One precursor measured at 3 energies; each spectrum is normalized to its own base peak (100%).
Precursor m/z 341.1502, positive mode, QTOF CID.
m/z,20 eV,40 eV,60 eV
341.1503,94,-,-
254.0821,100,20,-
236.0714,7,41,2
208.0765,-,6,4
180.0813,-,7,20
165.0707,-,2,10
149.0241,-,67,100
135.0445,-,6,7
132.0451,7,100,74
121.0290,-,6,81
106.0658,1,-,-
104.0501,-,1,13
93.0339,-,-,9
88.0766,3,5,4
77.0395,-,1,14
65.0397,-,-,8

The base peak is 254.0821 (C15H12NO3+) when the collision energy is low and 149.0241 (C8H5O3+) when it is high.
{"adduct": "[M+H]+", "formula": "C19H20N2O4", "smiles": "c1ccc(C(=O)O)cc1C(=O)Nc1ccccc1CN1CCOCC1"}
